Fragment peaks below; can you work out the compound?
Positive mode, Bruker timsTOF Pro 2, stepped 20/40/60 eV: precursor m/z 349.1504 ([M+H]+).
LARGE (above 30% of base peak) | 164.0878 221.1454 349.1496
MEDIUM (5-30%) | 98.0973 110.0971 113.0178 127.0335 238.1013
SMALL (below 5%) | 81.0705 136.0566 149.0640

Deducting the [M+H]+ adduct from the precursor gives 349.1504 - 1.0073 = 348.1431 Da.
Note: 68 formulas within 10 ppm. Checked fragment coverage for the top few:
C12H16F4N8 -0.8 ppm, 100%
C22H18F2N2 -2.0 ppm, 100%
C17H21FN4OS +3.2 ppm, 100%
Same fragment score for C17H21FN4OS and C12H16F4N8; reported formula C17H21FN4OS (error +3.2 ppm, RDBE 9).
Going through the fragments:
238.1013 C11H16N3OS+, loss of C6H6FN
221.1454 C13H18FN2+, loss of C4H4N2OS
164.0878 C10H11FN+, loss of C7H11N3OS
136.0566 C8H7FN+, loss of C9H15N3OS
110.0971 C7H12N+, loss of C10H10FN3OS
98.0973 C6H12N+, loss of C11H10FN3OS
Structural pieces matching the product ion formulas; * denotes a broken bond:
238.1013 *C1CCN(C(C)C(=O)Nc2nccs2)CC1
221.1454 *C(C)N1CCC(Nc2ccc(F)cc2)CC1
110.0971 *C1CCN(C(*)C)CC1
The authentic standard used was 2-{4-[(4-fluorophenyl)amino]piperidin-1-yl}-N-(1,3-thiazol-2-yl)propanamide, C17H21FN4OS, SMILES CC(C(=O)Nc1nccs1)N1CCC(Nc2ccc(F)cc2)CC1.
